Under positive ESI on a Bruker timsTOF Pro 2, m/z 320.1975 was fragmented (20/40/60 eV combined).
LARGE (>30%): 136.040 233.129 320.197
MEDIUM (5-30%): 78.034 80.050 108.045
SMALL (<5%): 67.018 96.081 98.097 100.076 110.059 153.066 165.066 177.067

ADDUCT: [M+H]+
FORMULA: C17H25N3O3
SMILES: Cn1ccc(C(=O)N2CCC(CN3CCOCC3)CC2)cc1=O
